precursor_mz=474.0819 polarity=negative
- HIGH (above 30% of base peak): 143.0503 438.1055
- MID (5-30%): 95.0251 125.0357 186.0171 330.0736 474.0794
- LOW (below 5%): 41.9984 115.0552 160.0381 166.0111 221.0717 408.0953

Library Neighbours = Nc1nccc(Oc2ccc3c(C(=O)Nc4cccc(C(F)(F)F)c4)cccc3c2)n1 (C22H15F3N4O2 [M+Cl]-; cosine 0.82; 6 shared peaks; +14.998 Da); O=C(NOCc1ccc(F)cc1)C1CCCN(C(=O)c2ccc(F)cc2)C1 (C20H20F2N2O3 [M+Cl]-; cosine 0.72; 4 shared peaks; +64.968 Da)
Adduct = [M+Cl]-
Formula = C23H16F3N3O3
Fragments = 438.1055 C23H15F3N3O3-, 221.0717 C14H9N2O-, 186.0171 C8H3F3NO-, 143.0503 C10H7O-, 125.0357 C5H5N2O2-, 95.0251 C4H3N2O-
Neutral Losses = ClH (hydrogen chloride) to 438.1055
Smiles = c1ccc(NC(=O)c2cccc3cc(Oc4cc(CO)ncn4)ccc23)cc1C(F)(F)F
Instrument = Orbitrap ID-X, MSn scans merged into one pseudo-MS2
Collision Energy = NCE 15/20/40/60 merged
